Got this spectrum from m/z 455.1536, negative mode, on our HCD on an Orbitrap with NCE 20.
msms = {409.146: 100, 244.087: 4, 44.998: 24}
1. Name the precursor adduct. [M+HCOO]-
2. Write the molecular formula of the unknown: C22H20F2N4O2
3. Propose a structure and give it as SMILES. Cc1cc(CNC(=O)c2cc(C(=O)NCc3ccc(F)c(C)c3)ncn2)ccc1F
